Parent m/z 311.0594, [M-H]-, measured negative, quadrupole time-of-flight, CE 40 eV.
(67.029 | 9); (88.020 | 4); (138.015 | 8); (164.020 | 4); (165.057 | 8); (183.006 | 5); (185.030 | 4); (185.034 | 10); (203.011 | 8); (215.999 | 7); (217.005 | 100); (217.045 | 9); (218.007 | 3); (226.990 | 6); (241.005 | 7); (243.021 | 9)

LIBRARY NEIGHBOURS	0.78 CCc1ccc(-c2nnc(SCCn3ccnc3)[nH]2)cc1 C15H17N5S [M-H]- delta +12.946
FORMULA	C13H11F3N4S
PRECURSOR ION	C13H10F3N4S-
SMILES	Cc1cc(C(F)(F)F)c(C#N)c(SCCn2ccnc2)n1
NAME	2-{[2-(1H-imidazol-1-yl)ethyl]sulfanyl}-6-methyl-4-(trifluoromethyl)pyridine-3-carbonitrile
